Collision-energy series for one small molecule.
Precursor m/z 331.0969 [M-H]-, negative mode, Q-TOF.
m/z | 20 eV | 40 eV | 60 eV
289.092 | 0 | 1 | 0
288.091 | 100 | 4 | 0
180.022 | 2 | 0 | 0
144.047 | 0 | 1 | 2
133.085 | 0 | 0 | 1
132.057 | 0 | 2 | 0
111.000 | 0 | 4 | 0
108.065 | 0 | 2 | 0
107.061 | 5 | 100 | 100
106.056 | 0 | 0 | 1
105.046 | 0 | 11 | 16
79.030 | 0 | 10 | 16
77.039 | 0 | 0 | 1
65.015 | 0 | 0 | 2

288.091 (C15H15ClN3O-) rules the low-energy spectrum, and 107.061 (C6H7N2-) rules the high-energy one.
Label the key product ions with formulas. 288.091 C15H15ClN3O-; 107.061 C6H7N2-; 105.046 C6H5N2-; 79.030 C4H3N2-
Which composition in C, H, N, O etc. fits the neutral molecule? C16H17ClN4O2
Write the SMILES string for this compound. CC(NC(=O)c1cnn2c1CCC2)(C(N)=O)c1cccc(Cl)c1
